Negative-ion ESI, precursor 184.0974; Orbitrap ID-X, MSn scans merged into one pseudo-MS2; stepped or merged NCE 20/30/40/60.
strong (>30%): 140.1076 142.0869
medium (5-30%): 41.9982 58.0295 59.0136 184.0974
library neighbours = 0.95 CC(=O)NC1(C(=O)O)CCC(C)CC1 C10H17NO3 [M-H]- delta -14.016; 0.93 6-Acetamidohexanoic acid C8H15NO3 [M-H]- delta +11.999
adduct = [M-H]-
formula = C9H15NO3
rdbe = 3
smiles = OC(=O)CC1CCCCN1C(C)=O
name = 1-Acetyl-2-piperidineacetic Acid
